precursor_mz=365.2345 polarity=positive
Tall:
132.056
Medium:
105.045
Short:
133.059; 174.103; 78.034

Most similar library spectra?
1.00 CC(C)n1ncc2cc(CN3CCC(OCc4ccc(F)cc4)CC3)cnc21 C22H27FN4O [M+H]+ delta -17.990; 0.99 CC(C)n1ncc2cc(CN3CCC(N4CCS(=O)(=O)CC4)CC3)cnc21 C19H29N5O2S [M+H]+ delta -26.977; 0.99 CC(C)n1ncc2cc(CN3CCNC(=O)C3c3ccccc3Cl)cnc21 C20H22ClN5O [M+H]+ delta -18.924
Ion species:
[M+H]+
Which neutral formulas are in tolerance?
C14H30ClFN8 (+1.7 ppm), C22H28N4O (+2.5 ppm), C14H29F5N4O (+2.9 ppm), C19H32N4OS (-6.8 ppm), C16H33FN4O2S (-9.9 ppm); 29 CHNOPSFCl formulas within 10 ppm
Elemental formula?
C22H28N4O
Ion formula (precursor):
C22H29N4O+
For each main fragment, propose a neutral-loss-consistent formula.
174.103 C10H12N3+, 132.056 C7H6N3+
Predicted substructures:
tertiary amine, benzene ring, pyridine, piperidine, pyrazole
Structure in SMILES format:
Cc1ccc(OC2CCN(Cc3cnc4c(cnn4C(C)C)c3)CC2)cc1
Instrument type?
Bruker timsTOF Pro 2
CE:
60 eV
CCS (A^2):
204.1
